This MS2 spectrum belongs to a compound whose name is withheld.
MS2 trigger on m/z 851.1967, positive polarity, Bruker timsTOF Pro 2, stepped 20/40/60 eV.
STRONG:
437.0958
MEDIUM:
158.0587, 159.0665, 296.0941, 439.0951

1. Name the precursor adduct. [2M+Na]+
2. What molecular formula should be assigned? C21H19FN2O4S
3. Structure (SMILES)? COc1ccccc1N(CC(=O)Nc1cccc(F)c1)S(=O)(=O)c1ccccc1
